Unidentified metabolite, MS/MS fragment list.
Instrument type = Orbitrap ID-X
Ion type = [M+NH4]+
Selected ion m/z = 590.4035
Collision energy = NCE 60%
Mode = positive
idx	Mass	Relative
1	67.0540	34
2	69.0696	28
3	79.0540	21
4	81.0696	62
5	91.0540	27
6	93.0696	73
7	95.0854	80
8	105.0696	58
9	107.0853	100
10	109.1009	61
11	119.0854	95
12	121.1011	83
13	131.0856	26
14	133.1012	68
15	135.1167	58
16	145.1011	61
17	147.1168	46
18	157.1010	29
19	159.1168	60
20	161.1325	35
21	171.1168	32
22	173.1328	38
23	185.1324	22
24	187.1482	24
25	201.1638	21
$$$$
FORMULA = C34H52O7
NP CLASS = Terpenoids / Triterpenoids / Lanostane, Tirucallane and Euphane triterpenoids
SMILES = C=C(CCC(C)C1CCC2(C)C3=C(CC(O)C12C)C1(C)CCC(OC(=O)CC(=O)O)C(C)(C)C1CC3)C(C)C(=O)O
